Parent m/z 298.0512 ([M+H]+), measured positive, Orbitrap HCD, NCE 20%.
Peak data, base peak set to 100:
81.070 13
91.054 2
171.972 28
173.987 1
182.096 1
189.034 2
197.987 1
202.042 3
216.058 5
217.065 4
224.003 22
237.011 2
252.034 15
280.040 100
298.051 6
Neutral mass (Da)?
297.0436
Suggest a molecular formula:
C13H13Cl2N3O
Structure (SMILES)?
OC1(Cc2cn(-c3ccc(Cl)c(Cl)c3)nn2)CCC1
